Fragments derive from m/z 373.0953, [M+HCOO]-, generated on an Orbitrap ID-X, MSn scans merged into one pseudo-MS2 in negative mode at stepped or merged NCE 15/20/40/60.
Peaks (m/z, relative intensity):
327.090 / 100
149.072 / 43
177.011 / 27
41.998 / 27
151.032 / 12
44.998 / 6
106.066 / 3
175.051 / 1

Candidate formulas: C12H18F2O8 (+0.4 ppm), C16H21FO2S2 (+1.2 ppm), C18H17ClN2O2 (-2.3 ppm); 35 CHNOPSFCl formulas within 5 ppm. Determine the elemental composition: C18H17ClN2O2. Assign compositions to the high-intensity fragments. 327.090 C18H16ClN2O2-; 177.011 C10H6ClO-; 149.072 C8H9N2O-. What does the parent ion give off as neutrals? CH2O2 (formic acid from the adduct) to 327.090. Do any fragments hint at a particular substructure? 41.998 = cyanate. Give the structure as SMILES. Cc1ccc(NC(=O)C2CC2c2ccc(Cl)cc2)cc1C(N)=O.
